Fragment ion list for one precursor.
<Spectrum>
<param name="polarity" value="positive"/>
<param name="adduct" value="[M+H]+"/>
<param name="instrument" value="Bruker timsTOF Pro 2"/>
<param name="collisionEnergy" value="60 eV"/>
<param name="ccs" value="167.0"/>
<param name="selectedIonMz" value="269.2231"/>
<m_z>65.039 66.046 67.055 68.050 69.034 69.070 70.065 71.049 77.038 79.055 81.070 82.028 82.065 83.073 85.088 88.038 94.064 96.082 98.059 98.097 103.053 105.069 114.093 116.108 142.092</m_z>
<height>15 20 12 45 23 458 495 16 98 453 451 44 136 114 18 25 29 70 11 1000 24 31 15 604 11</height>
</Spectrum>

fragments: 116.108 C6H14NO+; 98.097 C6H12N+; 79.055 C6H7+; 70.065 C4H8N+; 69.070 C5H9+
formula: C15H28N2O2
rdbe: 3
smiles: N1(C(=O)NC2CCCC(C)C2C)CCCC(CO)C1
